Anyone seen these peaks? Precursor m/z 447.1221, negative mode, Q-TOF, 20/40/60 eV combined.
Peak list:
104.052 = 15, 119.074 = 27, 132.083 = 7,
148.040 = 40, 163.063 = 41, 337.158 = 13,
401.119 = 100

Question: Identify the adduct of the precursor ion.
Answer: [M+HCOO]-
Question: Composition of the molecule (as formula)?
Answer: C20H22N2O5S
Question: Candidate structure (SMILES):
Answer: CCNS(=O)(=O)c1ccc(C(=O)OCC(=O)N2CCCc3ccccc32)cc1
